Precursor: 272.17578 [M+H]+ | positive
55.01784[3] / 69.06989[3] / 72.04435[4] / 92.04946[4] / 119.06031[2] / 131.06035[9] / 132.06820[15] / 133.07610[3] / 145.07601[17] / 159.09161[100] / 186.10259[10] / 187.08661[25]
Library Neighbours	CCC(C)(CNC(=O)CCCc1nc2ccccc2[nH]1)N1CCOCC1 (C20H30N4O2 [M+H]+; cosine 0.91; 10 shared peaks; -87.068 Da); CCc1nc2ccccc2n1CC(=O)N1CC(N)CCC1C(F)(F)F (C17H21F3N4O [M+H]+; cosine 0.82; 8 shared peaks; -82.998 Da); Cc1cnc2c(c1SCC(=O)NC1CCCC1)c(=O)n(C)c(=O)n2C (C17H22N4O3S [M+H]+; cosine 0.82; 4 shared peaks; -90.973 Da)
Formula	C16H21N3O
Precursor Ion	C16H22N3O+
Fragments	187.08661 C11H11N2O+, 186.10259 C11H12N3+, 159.09161 C10H11N2+, 145.07601 C9H9N2+, 132.06820 C8H8N2+
Smiles	O=C(CCCc1nc2ccccc2[nH]1)NC1CCCC1
Instrument	Orbitrap ID-X
Collision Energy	NCE 60%
